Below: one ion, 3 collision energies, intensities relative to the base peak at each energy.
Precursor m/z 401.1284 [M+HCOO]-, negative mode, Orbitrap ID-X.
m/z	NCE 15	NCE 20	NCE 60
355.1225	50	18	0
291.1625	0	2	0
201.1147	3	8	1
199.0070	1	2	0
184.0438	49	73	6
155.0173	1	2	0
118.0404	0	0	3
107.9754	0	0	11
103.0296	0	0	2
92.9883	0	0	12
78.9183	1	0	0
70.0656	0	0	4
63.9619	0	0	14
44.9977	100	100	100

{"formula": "C18H20N4O2S", "smiles": "CN(C1CCN(c2ccc(C#N)nc2)C1)S(=O)(=O)Cc1ccccc1"}
